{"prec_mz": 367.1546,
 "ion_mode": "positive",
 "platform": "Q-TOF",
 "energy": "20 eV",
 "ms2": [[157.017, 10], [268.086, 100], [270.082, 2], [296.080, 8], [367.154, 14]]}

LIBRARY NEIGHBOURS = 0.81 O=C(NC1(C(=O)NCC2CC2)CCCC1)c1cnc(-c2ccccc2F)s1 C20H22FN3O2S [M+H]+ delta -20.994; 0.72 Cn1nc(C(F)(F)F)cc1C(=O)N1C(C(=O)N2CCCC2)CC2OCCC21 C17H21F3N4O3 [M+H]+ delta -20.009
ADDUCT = [M+H]+
FORMULA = C17H23ClN4O3
PRECURSOR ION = C17H24ClN4O3+
FRAGMENTS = 296.080 C13H15ClN3O3+, 268.086 C12H15ClN3O2+, 157.017 C6H6ClN2O+
NEUTRAL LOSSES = C4H9N (pyrrolidine) to 296.080
SMILES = Cc1c(Cl)c(C(=O)N2C(C(=O)N3CCCC3)CC3OCCC32)nn1C
